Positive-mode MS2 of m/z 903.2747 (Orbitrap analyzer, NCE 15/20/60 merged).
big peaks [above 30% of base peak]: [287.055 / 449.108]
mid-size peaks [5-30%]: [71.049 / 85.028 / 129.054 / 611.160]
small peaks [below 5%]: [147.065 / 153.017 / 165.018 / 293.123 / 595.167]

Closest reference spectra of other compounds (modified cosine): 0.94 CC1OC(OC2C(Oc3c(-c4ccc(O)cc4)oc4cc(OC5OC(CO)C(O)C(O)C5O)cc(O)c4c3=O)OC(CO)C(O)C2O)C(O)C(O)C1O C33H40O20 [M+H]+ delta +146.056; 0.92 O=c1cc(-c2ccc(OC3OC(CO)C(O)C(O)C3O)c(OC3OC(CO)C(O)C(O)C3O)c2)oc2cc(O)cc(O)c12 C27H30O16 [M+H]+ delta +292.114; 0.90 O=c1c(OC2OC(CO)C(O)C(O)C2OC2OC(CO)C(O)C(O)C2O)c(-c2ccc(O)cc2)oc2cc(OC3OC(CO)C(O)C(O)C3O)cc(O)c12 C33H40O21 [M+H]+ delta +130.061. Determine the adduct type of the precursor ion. [M+H]+. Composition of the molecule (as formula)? C39H50O24. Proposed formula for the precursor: C39H51O24+. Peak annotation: 595.167 C27H31O15+; 129.054 C6H9O3+; 85.028 C4H5O2+; 71.049 C4H7O+. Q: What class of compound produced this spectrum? Flavonoids / Flavonoid glycosides. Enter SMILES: CC1OC(OCC2OC(Oc3c(-c4ccc(O)cc4)oc4cc(OC5OC(CO)C(O)C(O)C5OC5OC(C)C(O)C(O)C5O)cc(O)c4c3=O)C(O)C(O)C2O)C(O)C(O)C1O.
